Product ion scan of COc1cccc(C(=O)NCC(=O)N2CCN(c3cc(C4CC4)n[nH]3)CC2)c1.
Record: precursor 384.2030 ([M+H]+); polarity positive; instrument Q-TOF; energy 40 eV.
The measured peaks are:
strong (>30%): 135.0451 [C8H7O2+] 150.1036 [C8H12N3+] 193.1456 [C10H17N4+]
medium (5-30%): 107.0501 [C7H7O+] 191.1299 [C10H15N4+]
weak (<5%): 77.0393 [C6H5+] 190.1217
CCS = 184.7
